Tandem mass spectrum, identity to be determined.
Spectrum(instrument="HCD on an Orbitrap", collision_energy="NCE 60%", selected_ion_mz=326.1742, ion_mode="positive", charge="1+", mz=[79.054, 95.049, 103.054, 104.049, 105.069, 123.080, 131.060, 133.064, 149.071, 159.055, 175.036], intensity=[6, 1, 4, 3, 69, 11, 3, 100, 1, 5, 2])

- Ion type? [M+H]+
- Determine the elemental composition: C20H23NO3
- SMILES: COc1cc2c(cc1OC)CN(C(=O)c1cccc(C)c1C)CC2
